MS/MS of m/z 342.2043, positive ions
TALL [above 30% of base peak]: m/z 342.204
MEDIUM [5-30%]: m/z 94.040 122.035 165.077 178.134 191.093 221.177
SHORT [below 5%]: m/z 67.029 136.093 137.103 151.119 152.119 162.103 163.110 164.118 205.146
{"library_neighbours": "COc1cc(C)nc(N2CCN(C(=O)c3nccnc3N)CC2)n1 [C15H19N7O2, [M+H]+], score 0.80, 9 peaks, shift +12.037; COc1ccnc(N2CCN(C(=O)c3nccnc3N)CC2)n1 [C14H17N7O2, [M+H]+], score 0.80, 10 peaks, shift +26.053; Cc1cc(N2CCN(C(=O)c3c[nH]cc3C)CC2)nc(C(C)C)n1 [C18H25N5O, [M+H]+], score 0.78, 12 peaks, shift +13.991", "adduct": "[M+H]+", "neutral_mass": "341.1964", "candidate_formulas": "C17H23N7O (+1.8 ppm), C16H27N3O5 (+5.7 ppm), C13H29ClFN5O2 (-6.9 ppm), C14H27N7OS (-8.1 ppm), C14H33ClN3O2P (-8.4 ppm); 32 CHNOPSFCl formulas within 10 ppm", "formula": "C17H23N7O", "smiles": "Cc1cc(N2CCN(C(=O)c3nccnc3N)CC2)nc(C(C)C)n1", "instrument": "Bruker timsTOF Pro 2", "collision_energy": "20/40/60 eV combined", "ccs": "188.7"}
